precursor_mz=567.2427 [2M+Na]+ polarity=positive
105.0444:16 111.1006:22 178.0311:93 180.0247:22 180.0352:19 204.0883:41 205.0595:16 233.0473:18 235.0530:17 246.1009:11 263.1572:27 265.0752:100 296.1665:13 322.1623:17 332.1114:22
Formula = C14H16N4O2
Smiles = Cn1cc(NC(=O)NC2CCc3c(O)cccc32)cn1
Instrument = Bruker timsTOF Pro 2
Collision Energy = 60 eV
Ccs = 234.6
